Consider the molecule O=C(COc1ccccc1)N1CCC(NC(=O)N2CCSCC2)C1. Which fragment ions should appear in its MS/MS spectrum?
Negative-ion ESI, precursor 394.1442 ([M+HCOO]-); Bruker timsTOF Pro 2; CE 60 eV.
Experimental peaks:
Peak	Ion m/z	Relative intensity
1	92.052	8
2	93.035	41
3	102.039	100
4	105.033	9
5	133.029	11
6	150.056	15
